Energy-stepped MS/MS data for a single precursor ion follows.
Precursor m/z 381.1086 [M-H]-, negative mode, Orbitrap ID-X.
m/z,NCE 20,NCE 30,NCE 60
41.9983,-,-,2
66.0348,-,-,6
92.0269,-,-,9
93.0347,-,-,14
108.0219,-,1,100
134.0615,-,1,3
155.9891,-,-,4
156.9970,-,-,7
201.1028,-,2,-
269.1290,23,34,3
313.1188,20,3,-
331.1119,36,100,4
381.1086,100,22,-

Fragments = 331.1119 C17H19N2O3S-; 93.0347 C6H5O-
Formula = C18H20F2N2O3S
Smiles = CCCN1Cc2cccc(NS(=O)(=O)c3ccccc3OC(F)F)c2C1
